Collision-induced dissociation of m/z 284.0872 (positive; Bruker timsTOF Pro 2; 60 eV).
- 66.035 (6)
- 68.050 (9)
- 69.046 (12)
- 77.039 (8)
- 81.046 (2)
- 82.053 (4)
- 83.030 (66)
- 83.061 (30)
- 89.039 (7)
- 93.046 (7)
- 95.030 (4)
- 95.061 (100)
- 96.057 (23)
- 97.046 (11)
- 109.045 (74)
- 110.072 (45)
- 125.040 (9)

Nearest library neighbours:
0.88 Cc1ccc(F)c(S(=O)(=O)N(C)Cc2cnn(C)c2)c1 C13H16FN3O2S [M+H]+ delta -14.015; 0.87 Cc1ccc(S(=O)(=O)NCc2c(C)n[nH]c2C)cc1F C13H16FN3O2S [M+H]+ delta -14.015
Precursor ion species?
[M+H]+
Neutral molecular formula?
C12H14FN3O2S
Identify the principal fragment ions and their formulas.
110.072 C5H8N3+; 109.045 C7H6F+; 97.046 C6H6F+; 95.030 C6H4F+; 83.061 C4H7N2+; 82.053 C4H6N2+; 69.046 C3H5N2+
What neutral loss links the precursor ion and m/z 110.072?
C7H7FO2S
Which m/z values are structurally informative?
109.045 = fluorobenzyl
Which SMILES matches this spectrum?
Cc1ccc(S(=O)(=O)NCc2cnn(C)c2)c(F)c1
